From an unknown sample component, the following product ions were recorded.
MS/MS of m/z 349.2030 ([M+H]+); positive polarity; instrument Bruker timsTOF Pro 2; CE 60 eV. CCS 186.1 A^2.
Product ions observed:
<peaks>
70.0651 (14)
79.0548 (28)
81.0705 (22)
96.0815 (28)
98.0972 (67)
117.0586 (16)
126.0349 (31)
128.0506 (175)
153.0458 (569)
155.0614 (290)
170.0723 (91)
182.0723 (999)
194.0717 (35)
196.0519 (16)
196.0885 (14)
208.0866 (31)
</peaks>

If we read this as [M+H]+, the neutral should be 349.2030 - 1.0073 = 348.1957 Da.
Of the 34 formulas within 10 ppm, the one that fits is C21H24N4O (+2.0 ppm, RDBE 12).
MS2 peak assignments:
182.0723 C11H8N3+, loss of C10H17NO
170.0723 C10H8N3+, loss of C11H17NO
155.0614 C10H7N2+, loss of C11H18N2O
153.0458 C10H5N2+, loss of C11H20N2O
128.0506 C9H6N+, loss of C12H19N3O
Everything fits N#Cc1cc2ccccc2nc1NCC1CCCN(C(=O)CC2CC2)C1, a C21H24N4O molecule.
